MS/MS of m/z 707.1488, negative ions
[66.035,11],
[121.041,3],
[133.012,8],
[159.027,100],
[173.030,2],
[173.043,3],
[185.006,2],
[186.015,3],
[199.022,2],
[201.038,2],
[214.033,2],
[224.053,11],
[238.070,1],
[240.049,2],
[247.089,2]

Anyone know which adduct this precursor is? [2M-H]-. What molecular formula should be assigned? C17H14N4O3S. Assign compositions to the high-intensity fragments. 159.027 C10H7S-; 66.035 C4H4N-. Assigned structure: n1nn(C2CN(C(=O)c3sccc3-c3ccccc3)C2)cc1C(=O)O. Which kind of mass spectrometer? Bruker timsTOF Pro 2. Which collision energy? 60 eV. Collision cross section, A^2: 253.5.
